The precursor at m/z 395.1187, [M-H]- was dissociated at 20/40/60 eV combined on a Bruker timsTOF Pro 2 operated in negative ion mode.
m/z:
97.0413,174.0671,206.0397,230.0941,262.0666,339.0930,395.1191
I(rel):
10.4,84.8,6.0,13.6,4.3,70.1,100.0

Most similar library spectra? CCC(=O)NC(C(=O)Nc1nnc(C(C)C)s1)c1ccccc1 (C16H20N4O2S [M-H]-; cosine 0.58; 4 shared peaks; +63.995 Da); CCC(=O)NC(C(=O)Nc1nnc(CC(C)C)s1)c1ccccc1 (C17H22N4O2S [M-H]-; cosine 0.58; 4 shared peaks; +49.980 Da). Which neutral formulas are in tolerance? C20H20N4O3S (+0.9 ppm), C17H21FN4O4S (-2.0 ppm), C21H13FN8 (+3.2 ppm), C18H25ClF3O2P (+6.8 ppm), C21H18F2N4S (+10.0 ppm); 170 CHNOPSFCl formulas within 10 ppm. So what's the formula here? C20H20N4O3S. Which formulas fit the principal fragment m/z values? 339.0930 C17H15N4O2S-; 206.0397 C9H8N3OS-. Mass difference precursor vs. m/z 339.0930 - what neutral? C3H4O. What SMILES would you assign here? CCC(=O)N(C)c1ccccc1C(=O)Nc1nc(-c2cccc(OC)c2)ns1.
